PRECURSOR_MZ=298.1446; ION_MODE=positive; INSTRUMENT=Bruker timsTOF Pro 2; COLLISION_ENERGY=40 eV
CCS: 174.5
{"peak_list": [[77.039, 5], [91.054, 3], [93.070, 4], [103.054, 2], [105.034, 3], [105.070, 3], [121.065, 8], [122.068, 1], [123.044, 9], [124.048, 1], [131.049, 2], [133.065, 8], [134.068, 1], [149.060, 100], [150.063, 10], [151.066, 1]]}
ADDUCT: [M+H]+
FORMULA: C18H19NO3
SMILES: Cc1ccc(C(=O)NCc2ccc3c(c2)OCCO3)c(C)c1
NAME: N-[(2,3-dihydro-1,4-benzodioxin-6-yl)methyl]-2,4-dimethylbenzamide
